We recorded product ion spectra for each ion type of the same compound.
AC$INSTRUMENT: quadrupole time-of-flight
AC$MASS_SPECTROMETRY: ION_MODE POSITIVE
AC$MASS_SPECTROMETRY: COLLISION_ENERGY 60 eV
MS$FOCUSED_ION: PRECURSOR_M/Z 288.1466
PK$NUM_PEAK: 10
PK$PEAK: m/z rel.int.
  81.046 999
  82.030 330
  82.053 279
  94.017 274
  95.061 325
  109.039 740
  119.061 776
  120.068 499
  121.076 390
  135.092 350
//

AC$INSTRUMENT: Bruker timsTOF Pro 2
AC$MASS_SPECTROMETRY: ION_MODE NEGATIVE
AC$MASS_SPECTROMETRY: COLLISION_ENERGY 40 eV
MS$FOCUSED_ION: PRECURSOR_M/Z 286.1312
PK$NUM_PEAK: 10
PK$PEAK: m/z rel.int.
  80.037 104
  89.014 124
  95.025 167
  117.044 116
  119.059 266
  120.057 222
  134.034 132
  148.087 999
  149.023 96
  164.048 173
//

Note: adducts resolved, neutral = 287.1393 from 288.1466 as [M+H]+, 287.1385 from 286.1312 as [M-H]-.
formula	C14H17N5O2
fragments	from the [M-H]- precursor, 164.048 C7H6N3O2-; 148.087 C8H10N3-; 134.034 C6H4N3O-; 120.057 C6H6N3-; 95.025 C4H3N2O-
smiles	COc1ccc(C(=O)N2CCCC(c3ncc[nH]3)C2)nn1
